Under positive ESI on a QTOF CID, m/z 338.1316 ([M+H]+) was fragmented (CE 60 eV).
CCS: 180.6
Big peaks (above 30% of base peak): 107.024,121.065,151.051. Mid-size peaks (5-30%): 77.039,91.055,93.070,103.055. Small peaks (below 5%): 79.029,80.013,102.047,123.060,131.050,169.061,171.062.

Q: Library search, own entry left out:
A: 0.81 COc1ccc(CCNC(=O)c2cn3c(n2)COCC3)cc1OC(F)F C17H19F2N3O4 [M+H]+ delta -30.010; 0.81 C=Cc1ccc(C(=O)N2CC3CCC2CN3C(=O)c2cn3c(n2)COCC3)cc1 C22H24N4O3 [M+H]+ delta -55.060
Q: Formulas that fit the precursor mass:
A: C16H17F2N3O3 (+1.6 ppm), C8H21F2N5O5S (+3.5 ppm), C13H24ClN3O3S (+4.8 ppm); 60 CHNOPSFCl formulas within 10 ppm
Q: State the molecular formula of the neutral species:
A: C16H17F2N3O3
Q: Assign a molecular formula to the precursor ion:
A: C16H18F2N3O3+
Q: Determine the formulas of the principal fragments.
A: 151.051 C7H7N2O2+; 121.065 C8H9O+; 107.024 C5H3N2O+
Q: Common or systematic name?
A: N-{1-[3-(difluoromethoxy)phenyl]ethyl}-5H,6H,8H-imidazo[2,1-c][1,4]oxazine-2-carboxamide
Q: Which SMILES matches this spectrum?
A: CC(NC(=O)c1cn2c(n1)COCC2)c1cccc(OC(F)F)c1
